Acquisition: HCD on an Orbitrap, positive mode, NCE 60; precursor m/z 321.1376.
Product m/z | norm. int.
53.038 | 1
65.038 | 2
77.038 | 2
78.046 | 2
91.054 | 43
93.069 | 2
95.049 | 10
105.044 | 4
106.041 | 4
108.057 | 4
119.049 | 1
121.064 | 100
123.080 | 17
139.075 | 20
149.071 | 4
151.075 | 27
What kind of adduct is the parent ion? [M+H]+. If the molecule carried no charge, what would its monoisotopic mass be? 320.1307. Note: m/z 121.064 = C8H9O+. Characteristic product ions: 91.054 = benzyl/tropylium; 77.038 = phenyl. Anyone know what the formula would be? C15H20N4O2S. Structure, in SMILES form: COc1ccc(OC)c(CN2CCN(c3nncs3)CC2)c1.
